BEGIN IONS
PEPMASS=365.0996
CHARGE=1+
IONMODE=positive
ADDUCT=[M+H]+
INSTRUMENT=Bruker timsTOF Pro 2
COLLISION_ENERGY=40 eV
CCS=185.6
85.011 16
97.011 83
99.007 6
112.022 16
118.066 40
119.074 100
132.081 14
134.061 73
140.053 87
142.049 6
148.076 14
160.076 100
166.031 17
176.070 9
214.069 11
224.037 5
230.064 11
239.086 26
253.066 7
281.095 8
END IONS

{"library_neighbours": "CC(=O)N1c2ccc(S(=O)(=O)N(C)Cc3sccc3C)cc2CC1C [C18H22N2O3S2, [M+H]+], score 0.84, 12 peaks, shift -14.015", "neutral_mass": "364.0915", "formula": "C17H20N2O3S2", "smiles": "CCN(Cc1cccs1)S(=O)(=O)c1ccc2c(c1)CCN2C(C)=O"}
